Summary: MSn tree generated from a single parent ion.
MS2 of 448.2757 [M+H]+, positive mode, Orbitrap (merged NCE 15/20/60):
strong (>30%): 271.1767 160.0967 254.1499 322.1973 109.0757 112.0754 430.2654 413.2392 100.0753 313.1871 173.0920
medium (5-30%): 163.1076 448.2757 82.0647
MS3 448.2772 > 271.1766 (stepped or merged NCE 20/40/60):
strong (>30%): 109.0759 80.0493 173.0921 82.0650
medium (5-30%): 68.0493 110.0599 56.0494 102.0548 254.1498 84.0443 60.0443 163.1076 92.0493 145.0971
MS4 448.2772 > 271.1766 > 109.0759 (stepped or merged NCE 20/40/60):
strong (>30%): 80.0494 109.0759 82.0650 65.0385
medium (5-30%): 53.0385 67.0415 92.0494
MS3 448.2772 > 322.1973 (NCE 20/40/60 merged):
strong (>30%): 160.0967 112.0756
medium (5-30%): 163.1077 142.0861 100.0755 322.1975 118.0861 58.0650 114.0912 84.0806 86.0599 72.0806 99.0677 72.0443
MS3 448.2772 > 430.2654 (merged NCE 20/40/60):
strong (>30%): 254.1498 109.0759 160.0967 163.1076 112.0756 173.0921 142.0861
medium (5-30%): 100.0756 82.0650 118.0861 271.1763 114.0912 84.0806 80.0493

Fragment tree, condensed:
C19H38N5O7+ -(C7H15NO4)-> C12H23N4O3+ -(C6H14N2O3)-> C6H9N2+
C19H38N5O7+ -(C6H10N2O)-> C13H28N3O6+
C19H38N5O7+ -(H2O)-> C19H36N5O6+
FORMULA: C19H37N5O7
CLASS: Carbohydrates and carbohydrate conjugates
NP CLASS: Carbohydrates > Polyols
SMILES: CNC1C(O)C(OC2C(N)CC(N)C(OC3OC(CN)=CCC3N)C2O)OCC1(C)O
NAME: sisomicin
REPORTED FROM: Micromonospora inyonensis
